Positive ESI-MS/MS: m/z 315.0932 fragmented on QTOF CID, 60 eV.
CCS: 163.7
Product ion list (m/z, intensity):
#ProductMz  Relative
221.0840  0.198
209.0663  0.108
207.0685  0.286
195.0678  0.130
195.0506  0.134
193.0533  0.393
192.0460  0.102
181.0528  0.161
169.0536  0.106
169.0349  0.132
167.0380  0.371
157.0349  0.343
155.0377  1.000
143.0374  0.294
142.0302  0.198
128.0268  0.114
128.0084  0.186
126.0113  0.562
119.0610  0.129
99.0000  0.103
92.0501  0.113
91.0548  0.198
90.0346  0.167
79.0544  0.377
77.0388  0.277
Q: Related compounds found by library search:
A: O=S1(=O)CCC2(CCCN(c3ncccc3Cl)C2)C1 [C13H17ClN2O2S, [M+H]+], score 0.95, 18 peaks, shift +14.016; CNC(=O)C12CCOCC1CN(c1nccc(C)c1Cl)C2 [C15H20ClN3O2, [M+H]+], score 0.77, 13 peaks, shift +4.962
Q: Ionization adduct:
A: [M+H]+
Q: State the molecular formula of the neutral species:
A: C14H19ClN2O2S
Q: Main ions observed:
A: 193.0533 C10H10ClN2+; 155.0377 C7H8ClN2+; 126.0113 C6H5ClN+
Q: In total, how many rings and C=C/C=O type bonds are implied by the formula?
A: 6
Q: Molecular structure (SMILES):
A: Cc1ccnc(N2CCCC3(CCS(=O)(=O)C3)C2)c1Cl
